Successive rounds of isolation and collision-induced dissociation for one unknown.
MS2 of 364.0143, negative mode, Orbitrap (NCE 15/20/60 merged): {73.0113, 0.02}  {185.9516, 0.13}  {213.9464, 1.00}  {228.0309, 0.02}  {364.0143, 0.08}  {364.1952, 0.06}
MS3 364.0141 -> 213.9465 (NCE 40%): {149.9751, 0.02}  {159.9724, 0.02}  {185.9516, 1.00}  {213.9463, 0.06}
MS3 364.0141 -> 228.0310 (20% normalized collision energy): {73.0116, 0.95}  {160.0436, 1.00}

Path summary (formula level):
C17H12Cl2NO4- -(C9H10O2)-> C8H2Cl2NO2-
The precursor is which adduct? [M-H]-. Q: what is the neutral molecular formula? C17H13Cl2NO4. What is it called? YK-4-279. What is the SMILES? c1cc(Cl)c2c(c1Cl)C(O)(CC(=O)c1ccc(OC)cc1)C(=O)N2.
